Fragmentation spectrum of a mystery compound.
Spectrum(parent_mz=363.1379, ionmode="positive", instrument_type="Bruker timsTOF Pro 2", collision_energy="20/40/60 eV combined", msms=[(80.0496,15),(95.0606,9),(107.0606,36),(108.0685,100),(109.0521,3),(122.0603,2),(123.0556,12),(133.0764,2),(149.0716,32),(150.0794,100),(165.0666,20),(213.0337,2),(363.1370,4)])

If [M+H]+ is correct, the neutral compound is 363.1379 - 1.0073 = 362.1306 Da.
Formula: C18H22N2O4S, +1.6 ppm, RDBE 9 (one of 104 candidates at 10 ppm).
Fragment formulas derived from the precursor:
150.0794 C8H10N2O+, loss of C10H13O3S
149.0716 C8H9N2O+, loss of C10H14O3S
108.0685 C6H8N2+, loss of C12H15O4S
107.0606 C6H7N2+, loss of C12H16O4S
Structure: COc1ccc(C(C)C)cc1S(=O)(=O)Nc1ccc(NC(C)=O)cc1 (C18H22N2O4S).
